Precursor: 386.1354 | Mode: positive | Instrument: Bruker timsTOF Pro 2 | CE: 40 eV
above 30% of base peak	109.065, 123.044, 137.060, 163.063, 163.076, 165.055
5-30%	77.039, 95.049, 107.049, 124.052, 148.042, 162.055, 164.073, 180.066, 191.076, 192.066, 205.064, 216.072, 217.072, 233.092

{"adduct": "[M+H]+", "neutral_mass": "385.1274", "formula": "C19H19N3O6", "precursor_ion": "C19H20N3O6+", "smiles": "COc1ccc(OCC(=O)Nc2nonc2-c2ccc(OC)c(OC)c2)cc1", "name": "N-[4-(3,4-dimethoxyphenyl)-1,2,5-oxadiazol-3-yl]-2-(4-methoxyphenoxy)acetamide"}
